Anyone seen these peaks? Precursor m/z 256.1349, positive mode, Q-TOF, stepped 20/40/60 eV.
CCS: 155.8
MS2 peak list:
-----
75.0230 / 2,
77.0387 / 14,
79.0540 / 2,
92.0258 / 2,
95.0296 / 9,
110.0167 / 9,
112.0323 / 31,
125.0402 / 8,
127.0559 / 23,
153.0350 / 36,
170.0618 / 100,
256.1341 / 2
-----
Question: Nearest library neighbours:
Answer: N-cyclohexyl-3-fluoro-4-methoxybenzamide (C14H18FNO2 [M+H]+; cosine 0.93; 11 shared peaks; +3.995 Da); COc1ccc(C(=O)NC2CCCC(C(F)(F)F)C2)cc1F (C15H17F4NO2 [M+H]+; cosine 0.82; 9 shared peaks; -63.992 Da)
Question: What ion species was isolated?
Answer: [M+H]+
Question: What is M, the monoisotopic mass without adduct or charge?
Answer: 255.1271
Question: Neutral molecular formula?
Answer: C13H18FNO3
Question: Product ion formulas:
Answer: 170.0618 C8H9FNO2+, 153.0350 C8H6FO2+, 127.0559 C7H8FO+, 125.0402 C7H6FO+, 112.0323 C6H5FO+, 110.0167 C6H3FO+, 95.0296 C6H4F+, 77.0387 C6H5+
Question: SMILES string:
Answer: CCC(C)(CO)NC(=O)c1cccc(OC)c1F
